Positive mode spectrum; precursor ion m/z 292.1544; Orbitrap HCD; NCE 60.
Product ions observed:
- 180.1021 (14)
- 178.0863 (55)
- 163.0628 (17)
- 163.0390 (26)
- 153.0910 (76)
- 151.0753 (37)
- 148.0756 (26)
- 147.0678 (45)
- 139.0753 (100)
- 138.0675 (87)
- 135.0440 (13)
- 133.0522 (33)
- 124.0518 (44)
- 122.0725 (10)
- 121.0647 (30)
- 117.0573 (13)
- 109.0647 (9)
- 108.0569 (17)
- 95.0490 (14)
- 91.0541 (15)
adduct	[M+H]+
formula	C16H21NO4
smiles	COc1cc(OC)cc(C(C(=O)O)N2CC=C(C)CC2)c1
